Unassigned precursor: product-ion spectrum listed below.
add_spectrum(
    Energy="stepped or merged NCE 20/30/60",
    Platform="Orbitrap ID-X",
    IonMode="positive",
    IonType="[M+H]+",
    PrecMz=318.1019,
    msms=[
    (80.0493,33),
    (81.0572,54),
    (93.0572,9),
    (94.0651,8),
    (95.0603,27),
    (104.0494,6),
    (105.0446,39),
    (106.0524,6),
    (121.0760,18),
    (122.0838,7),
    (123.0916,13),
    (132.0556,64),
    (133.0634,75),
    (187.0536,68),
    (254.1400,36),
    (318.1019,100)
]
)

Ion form [M+H]+; neutral M computed as 318.1019 - 1.0073 = 317.0946.
Mass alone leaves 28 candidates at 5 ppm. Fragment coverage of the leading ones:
C14H15N5O2S -0.1 ppm, 100%
C12H9F2N9 -0.9 ppm, 92%
C14H12F5N3 -1.6 ppm, 92%
C11H16FN5O3S -3.7 ppm, 92%
C9H10F3N9O -4.5 ppm, 92%
Fragments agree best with C14H15N5O2S, which has 10 rings plus double bonds and a -0.1 ppm error.
Fragment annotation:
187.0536 C7H11N2O2S+, loss of C7H5N3
133.0634 C7H7N3+, loss of C7H9N2O2S
132.0556 C7H6N3+, loss of C7H10N2O2S
105.0446 C6H5N2+, loss of C8H11N3O2S
95.0603 C5H7N2+, loss of C9H9N3O2S
Here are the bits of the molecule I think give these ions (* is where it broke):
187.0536 *S(=O)(=O)c1cc(C2CC2)nn1C
133.0634 *Nc1cccc2[nH]ncc12
132.0556 *Nc1cccc2[nH]ncc12
105.0446 *c1cc(C2CC2)nn1*
Thus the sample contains 3-cyclopropyl-N-(1H-indazol-4-yl)-1-methyl-1H-pyrazole-5-sulfonamide (C14H15N5O2S), drawn as c1n[nH]c2cccc(NS(=O)(=O)c3cc(C4CC4)nn3C)c12.
